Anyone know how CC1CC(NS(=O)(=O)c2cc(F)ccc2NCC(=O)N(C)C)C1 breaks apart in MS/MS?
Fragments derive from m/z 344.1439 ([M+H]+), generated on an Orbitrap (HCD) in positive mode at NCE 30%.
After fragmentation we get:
259.0547 [0.17]; 231.0599 [1.00]; 206.0282 [0.13]; 203.0286 [0.15]; 197.1083 [0.08]; 188.0175 [0.28]; 186.0019 [0.13]; 158.0600 [0.06]; 140.0505 [0.12]; 124.0555 [0.33]; 86.0598 [0.07]; 84.0806 [0.05]; 72.0442 [0.12]; 69.0696 [0.45]; 46.0650 [0.11]; 44.0494 [0.12]
